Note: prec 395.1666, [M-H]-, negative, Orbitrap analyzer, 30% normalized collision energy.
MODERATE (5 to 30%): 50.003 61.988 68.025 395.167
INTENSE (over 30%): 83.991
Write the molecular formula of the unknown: C20H24N6OS
Parent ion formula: C20H23N6OS-
Assigned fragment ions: 83.991 C3H2NS-; 68.025 C2H2N3-; 50.003 C3N-
Resolved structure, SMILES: O=C(CN1CCC(Cn2ccnn2)CC1)NC(c1ccccc1)c1nccs1
